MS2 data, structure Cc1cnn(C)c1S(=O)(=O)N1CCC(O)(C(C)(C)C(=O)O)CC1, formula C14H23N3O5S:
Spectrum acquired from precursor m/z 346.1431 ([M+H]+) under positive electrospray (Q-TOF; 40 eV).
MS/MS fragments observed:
strong (>30%): 122.097 [C8H12N+] 159.023 258.091 [C10H16N3O3S+] 282.127 [C13H20N3O2S+]
medium (5-30%): 80.050 [C5H6N+] 82.065 [C5H8N+] 95.061 [C5H7N2+] 97.077 [C5H9N2+] 111.056 124.112 [C8H14N+] 162.022 [C5H8NO3S+] 188.050
Collision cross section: 179.3
